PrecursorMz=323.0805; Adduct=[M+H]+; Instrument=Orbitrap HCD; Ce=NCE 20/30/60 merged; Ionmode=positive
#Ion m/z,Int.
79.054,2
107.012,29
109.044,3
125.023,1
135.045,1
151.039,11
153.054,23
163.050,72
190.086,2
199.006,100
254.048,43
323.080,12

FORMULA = C13H14N4O4S
GROUPS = sulfonamide, benzene ring
SMILES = O=S(=O)(c1ccc2c(c1)OCCO2)N1CC(n2ccnn2)C1
